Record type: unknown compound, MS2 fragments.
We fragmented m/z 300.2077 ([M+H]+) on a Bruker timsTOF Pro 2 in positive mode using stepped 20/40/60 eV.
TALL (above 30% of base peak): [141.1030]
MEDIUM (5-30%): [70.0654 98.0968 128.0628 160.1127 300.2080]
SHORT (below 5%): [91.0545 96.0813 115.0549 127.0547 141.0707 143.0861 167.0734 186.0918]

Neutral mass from [M+H]+: 300.2077 - 1.0073 = 299.2004 Da.
Neutral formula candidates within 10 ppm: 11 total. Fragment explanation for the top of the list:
C15H26FN3O2 -1.6 ppm, 88%
C18H25N3O +2.2 ppm, 100%
C11H22FN9 +7.4 ppm, 33%
C15H29N3OS -9.1 ppm, 82%
Since C18H25N3O explains more fragment intensity than any rival, it was chosen (+2.2 ppm, RDBE 8).
Reading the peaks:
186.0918 C12H12NO+, loss of C6H14N2
160.1127 C11H14N+, loss of C7H12N2O
141.1030 C7H13N2O+, loss of C11H13N
128.0628 C10H8+, loss of C8H18N3O
98.0968 C6H12N+, loss of C12H14N2O
96.0813 C6H10N+, loss of C12H16N2O
70.0654 C4H8N+, loss of C14H18N2O; pyrrolinium (proline/pyrrolidine immonium)
Match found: C18H25N3O / CN1CCCC1CNC(=O)N1CCC=C(c2ccccc2)C1
Exact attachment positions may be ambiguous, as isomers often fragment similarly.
